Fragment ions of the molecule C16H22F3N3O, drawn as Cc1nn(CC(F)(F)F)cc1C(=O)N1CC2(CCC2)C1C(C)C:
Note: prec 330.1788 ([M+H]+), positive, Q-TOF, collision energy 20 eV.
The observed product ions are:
+++ > 30 %: 191.0436 [C7H6F3N2O+]
++ 5–30 %: 123.1176 [C9H15+]	208.0698 [C7H9F3N3O+]	220.0702 [C8H9F3N3O+]	330.1799 [C16H23F3N3O+]
+ ≤ 5 %: 81.0701 [C6H9+]
